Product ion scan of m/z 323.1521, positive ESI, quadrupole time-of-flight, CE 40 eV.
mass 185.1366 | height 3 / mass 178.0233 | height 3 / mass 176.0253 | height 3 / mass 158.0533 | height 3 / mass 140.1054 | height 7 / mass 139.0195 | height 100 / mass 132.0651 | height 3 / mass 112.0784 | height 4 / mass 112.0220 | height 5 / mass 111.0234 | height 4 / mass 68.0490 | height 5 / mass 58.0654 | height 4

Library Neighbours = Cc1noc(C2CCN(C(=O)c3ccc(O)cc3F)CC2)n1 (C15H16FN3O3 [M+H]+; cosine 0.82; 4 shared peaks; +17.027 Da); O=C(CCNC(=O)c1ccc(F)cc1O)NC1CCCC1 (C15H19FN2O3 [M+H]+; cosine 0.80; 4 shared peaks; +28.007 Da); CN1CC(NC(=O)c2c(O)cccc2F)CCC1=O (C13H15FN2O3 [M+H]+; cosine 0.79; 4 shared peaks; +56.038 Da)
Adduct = [M+H]+
Formula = C15H19FN4O3
Groups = amide, phenol, tertiary amine, benzene ring, aryl fluoride
Smiles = CN(C)Cc1nc(C(C)(C)NC(=O)c2ccc(F)cc2O)no1
